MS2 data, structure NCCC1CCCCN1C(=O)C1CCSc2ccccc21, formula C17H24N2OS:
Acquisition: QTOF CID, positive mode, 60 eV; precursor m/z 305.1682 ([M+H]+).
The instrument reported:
<peaks>
84.0816  3 = C5H10N+
105.0706  6 = C8H9+
115.0549  40 = C9H7+
116.0626  100 = C9H8+
134.0193  21 = C8H6S+
147.0269  4 = C9H7S+
149.0426  52 = C9H9S+
</peaks>
